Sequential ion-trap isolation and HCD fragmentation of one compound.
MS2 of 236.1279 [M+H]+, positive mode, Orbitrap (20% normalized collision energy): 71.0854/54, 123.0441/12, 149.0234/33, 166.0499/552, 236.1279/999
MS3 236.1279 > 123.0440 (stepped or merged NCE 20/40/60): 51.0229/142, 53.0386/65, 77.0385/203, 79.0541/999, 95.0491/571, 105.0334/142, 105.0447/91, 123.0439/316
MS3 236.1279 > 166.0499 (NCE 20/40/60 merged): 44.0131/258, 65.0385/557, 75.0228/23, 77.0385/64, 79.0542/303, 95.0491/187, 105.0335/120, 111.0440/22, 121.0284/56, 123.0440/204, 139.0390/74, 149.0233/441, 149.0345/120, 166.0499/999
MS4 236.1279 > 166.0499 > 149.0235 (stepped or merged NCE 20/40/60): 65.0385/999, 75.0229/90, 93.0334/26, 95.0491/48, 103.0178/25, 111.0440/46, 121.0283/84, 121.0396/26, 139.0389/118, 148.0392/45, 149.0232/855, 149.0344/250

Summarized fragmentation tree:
C13H18NO3+ -(C6H11NO)-> C7H7O2+
C13H18NO3+ -(C5H10)-> C8H8NO3+ -(H3N)-> C8H5O3+
Q: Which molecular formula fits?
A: C13H17NO3
Q: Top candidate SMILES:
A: CC(C)(C)CNC(=O)c1ccc(C(=O)O)cc1
